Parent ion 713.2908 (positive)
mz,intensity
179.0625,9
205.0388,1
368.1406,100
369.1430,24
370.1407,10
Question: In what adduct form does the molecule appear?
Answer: [2M+Na]+
Question: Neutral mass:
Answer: 345.1511
Question: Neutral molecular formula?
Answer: C18H23N3O2S
Question: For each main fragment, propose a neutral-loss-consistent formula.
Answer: 368.1406 C18H23N3NaO2S+, 179.0625 C7H12N2NaS+
Question: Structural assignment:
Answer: n1c(CCNC(=O)NC2CCc3c(OC)cccc32)sc(C)c1C
Question: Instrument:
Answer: Bruker timsTOF Pro 2
Question: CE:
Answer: stepped 20/40/60 eV
Question: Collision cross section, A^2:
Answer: 265.8
